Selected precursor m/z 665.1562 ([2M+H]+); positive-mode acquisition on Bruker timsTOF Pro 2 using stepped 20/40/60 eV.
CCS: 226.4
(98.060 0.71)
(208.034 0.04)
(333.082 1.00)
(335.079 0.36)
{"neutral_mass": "332.0739", "formula": "C14H15ClF2N2O3", "precursor_ion": "C28H31Cl2F4N4O6+", "name": "(2R)-N-[3-chloro-2-(2,2-difluoroethoxy)phenyl]-6-oxopiperidine-2-carboxamide", "smiles": "O=C1CCCC(C(=O)Nc2cccc(Cl)c2OCC(F)F)N1"}
